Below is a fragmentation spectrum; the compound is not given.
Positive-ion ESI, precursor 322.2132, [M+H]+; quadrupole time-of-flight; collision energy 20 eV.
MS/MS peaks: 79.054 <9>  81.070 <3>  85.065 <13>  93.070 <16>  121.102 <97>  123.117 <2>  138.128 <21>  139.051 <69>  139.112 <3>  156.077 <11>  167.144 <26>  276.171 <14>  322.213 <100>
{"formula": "C17H27N3O3", "groups": "amide", "smiles": "c1(CCC(=O)NC2CC(OCC)C23CCCCC3)nc(C)no1", "name": "N-{3-ethoxyspiro[3.5]nonan-1-yl}-3-(3-methyl-1,2,4-oxadiazol-5-yl)propanamide"}
